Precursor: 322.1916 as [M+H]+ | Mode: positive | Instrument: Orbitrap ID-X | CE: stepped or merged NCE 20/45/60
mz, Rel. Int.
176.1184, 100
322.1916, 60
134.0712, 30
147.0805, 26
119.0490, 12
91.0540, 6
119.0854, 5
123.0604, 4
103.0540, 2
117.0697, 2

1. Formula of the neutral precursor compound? C20H23N3O
2. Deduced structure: C=CCc1cccc(CNc2nc3ccccc3n2CCC)c1O
